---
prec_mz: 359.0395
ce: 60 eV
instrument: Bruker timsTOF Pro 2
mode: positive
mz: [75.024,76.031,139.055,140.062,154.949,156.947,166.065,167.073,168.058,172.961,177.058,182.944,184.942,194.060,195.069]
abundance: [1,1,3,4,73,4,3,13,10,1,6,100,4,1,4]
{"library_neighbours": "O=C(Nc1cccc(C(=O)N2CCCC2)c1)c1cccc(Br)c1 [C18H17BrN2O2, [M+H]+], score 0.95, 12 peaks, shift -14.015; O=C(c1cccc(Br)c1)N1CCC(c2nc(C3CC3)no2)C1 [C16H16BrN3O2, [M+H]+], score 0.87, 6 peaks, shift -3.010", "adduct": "[M+H]+", "formula": "C17H15BrN2O2", "groups": "amide; benzene ring; aryl bromide", "smiles": "O=C(Nc1cccc(C(=O)NC2CC2)c1)c1cccc(Br)c1"}
